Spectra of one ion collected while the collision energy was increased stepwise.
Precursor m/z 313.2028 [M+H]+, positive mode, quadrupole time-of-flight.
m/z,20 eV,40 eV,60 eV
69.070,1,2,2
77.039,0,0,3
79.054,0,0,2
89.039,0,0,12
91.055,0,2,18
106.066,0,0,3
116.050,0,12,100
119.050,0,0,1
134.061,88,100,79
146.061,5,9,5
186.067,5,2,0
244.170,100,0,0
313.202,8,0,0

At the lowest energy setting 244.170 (C16H22NO+) is the base peak; at the highest, 116.050 (C8H6N+) is.
Formula:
C18H24N4O
Translate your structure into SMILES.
CC(C)CC1(CNC(=O)c2ccccc2Cn2cncn2)CC1
Name:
N-{[1-(2-methylpropyl)cyclopropyl]methyl}-2-[(1H-1,2,4-triazol-1-yl)methyl]benzamide
